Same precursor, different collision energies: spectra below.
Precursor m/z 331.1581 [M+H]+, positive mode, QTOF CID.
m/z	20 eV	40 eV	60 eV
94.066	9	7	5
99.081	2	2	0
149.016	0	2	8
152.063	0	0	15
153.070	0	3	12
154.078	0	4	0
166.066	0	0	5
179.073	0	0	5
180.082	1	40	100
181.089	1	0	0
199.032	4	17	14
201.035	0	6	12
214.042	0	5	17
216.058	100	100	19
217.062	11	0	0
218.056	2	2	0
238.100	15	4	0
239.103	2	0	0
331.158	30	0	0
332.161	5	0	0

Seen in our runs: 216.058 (C13H11ClN+) tops the low-energy scan, 180.082 (C13H10N+) tops the high-energy scan.
1. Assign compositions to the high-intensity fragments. 238.100 C13H17ClNO+, 216.058 C13H11ClN+, 214.042 C13H9ClN+, 199.032 C13H8Cl+, 180.082 C13H10N+
2. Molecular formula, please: C19H23ClN2O
3. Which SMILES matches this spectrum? Clc1cccc(C(Cc2cccnc2)NCC2CCOCC2)c1
